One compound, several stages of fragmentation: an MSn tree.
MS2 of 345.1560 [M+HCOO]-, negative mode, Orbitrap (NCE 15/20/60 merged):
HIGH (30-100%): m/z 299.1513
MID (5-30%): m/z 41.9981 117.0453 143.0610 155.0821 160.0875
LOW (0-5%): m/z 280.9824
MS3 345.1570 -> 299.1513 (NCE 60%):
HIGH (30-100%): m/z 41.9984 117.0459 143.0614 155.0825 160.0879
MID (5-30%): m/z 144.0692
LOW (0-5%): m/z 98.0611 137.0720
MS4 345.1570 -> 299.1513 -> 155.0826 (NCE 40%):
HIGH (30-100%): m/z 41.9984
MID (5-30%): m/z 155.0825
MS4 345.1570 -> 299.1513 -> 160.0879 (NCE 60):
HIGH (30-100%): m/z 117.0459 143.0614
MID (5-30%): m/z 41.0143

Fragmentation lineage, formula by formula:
C17H21N4O4- -(CH2O2)-> C16H19N4O2- -(C9H8N2)-> C7H11N2O2-
C17H21N4O4- -(CH2O2)-> C16H19N4O2- -(C7H9NO2)-> C9H10N3-
1. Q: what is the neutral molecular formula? C16H20N4O2
2. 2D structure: CC(NC(=O)C1CCN(C)C(=O)C1)c1nc2ccccc2[nH]1
